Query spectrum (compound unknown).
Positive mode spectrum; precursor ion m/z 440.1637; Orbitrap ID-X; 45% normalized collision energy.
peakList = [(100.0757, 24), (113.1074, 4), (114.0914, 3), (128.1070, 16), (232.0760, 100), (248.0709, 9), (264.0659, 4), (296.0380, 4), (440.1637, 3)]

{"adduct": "[M+H]+", "formula": "C23H25N3O4S", "smiles": "O=c1[nH]c2c(c3ccccc13)Cc1cc(S(=O)(=O)NCCCN3CCOCC3)ccc1-2"}
